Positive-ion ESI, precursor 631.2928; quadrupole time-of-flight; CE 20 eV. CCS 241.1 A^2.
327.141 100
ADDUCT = [2M+Na]+
FORMULA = C13H19F3N4O
